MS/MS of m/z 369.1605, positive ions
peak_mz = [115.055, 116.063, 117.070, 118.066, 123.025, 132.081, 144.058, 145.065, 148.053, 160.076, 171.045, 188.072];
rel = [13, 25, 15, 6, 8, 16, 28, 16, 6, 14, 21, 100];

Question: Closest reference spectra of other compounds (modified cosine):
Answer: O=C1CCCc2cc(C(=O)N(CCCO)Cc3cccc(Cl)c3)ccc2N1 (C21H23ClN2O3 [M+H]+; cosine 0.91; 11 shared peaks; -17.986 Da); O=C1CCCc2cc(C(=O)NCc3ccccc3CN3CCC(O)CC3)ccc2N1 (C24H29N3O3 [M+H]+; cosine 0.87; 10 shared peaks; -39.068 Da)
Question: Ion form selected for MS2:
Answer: [M+H]+
Question: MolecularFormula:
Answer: C21H21FN2O3
Question: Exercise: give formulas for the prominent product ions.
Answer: 123.025 C7H4FO+, 118.066 C8H8N+, 117.070 C9H9+, 116.063 C9H8+, 115.055 C9H7+
Question: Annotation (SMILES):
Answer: O=C1CCCc2cc(C(=O)N3CCOC(c4ccc(F)cc4)C3)ccc2N1
Question: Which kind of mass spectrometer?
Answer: Orbitrap ID-X
Question: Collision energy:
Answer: NCE 60%
